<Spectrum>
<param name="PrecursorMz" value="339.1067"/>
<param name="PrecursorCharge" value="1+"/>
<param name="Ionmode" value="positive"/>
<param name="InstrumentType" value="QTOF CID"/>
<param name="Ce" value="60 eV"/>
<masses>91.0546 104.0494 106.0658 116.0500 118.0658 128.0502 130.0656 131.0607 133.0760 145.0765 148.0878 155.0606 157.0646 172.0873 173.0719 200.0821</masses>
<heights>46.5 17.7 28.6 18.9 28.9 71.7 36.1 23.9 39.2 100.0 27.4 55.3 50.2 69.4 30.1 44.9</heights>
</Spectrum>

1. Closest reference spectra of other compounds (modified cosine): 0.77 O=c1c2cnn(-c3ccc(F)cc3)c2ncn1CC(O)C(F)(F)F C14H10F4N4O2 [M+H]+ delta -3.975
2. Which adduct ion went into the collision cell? [M+H]+
3. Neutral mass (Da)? 338.0991
4. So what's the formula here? C15H13F3N4O2
5. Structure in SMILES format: Cc1ccccc1-n1ncc2c(=O)n(CC(O)C(F)(F)F)cnc21
